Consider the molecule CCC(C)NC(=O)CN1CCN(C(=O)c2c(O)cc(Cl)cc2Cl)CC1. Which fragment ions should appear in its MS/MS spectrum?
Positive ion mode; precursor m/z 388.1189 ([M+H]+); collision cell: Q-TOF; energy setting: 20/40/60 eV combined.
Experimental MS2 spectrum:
#ProductMz	Relative
70.0656	0.08
99.0921	1.00
188.9514	0.13
200.1763	0.75
287.0353	0.21
388.1198	0.37
